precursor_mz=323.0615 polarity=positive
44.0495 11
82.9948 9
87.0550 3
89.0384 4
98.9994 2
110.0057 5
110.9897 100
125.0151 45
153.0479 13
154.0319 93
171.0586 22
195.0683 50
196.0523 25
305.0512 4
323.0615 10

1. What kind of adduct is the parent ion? [M+H]+
2. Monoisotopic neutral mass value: 322.0543
3. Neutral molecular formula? C15H15ClN2O2S
4. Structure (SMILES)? O=C(Cc1ccc(Cl)cc1)NCCNC(=O)c1cccs1
5. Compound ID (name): N-(2-{[(4-chlorophenyl)acetyl]amino}ethyl)thiophene-2-carboxamide
6. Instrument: Orbitrap ID-X, MSn scans merged into one pseudo-MS2
7. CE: NCE 20/30/40/60 merged
